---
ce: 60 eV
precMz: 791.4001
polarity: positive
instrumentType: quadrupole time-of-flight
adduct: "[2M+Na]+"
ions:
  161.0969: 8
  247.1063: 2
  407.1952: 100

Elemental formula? C22H28N2O4. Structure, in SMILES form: COc1ccc(C(NC(=O)CCN2C(=O)C3CCCCC3C2=O)C2CC2)cc1. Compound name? N-[cyclopropyl(4-methoxyphenyl)methyl]-3-(1,3-dioxo-octahydro-1H-isoindol-2-yl)propanamide.
